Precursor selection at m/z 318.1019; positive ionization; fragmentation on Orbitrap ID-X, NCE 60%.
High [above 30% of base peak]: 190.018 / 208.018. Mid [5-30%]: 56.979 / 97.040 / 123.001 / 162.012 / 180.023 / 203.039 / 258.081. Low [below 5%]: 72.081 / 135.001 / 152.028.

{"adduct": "[M+H]+", "formula": "C14H15N5O2S", "smiles": "C1(C)CN(C(=O)c2csc(-c3ncccn3)n2)CC(=O)N1C"}
